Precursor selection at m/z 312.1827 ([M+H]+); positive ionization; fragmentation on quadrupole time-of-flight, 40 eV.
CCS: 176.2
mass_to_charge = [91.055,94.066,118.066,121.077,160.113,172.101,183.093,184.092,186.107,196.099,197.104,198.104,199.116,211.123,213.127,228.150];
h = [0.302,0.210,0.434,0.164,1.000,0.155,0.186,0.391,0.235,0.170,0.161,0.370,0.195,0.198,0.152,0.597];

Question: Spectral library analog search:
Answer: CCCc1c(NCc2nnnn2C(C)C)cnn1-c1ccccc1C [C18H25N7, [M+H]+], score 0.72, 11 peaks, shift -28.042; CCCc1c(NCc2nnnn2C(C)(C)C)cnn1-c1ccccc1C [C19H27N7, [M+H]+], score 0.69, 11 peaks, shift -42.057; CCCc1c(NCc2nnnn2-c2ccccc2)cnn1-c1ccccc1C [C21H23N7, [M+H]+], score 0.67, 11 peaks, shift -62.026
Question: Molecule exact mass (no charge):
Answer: 311.1746
Question: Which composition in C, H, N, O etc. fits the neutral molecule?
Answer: C17H21N5O
Question: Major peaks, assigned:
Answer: 228.150 C14H18N3+, 198.104 C12H12N3+, 91.055 C7H7+
Question: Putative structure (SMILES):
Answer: CCCc1c(NCc2nc(C)no2)cnn1-c1ccccc1C
Question: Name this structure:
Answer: N-[(3-methyl-1,2,4-oxadiazol-5-yl)methyl]-1-(2-methylphenyl)-5-propyl-1H-pyrazol-4-amine
